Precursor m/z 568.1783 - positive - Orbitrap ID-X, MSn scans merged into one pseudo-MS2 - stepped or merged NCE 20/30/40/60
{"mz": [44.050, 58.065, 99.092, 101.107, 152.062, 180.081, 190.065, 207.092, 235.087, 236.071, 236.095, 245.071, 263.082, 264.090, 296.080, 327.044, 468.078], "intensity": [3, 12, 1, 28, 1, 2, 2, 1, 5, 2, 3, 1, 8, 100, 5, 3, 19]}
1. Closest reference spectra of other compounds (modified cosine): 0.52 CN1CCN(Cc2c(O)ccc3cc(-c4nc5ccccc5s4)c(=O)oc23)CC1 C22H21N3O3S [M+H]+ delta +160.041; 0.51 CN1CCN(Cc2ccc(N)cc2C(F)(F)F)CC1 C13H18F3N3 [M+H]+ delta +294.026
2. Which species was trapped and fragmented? [M+H]+
3. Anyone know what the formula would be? C28H30ClN5O4S
4. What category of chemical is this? Sulfanilides
5. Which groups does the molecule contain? amide; lactam; tertiary amine; aniline nitrogen; sulfonamide; benzene ring; piperazine
6. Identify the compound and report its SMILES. Cc1[nH]c(C=C2C(=O)Nc3ccc(S(=O)(=O)N(C)c4cccc(Cl)c4)cc32)c(C)c1C(=O)N1CCN(C)CC1
